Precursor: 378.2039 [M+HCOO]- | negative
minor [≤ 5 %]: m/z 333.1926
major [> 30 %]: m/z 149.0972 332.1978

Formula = C18H27N3O3
Fragments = 332.1978 C18H26N3O3-, 149.0972 C10H13O-
Name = N-[2-(3-tert-butylphenoxy)ethyl]-2-methyl-3-oxopiperazine-1-carboxamide
Smiles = CC1C(=O)NCCN1C(=O)NCCOc1cccc(C(C)(C)C)c1
Instrument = Bruker timsTOF Pro 2
Collision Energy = 20 eV
Ccs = 208.3
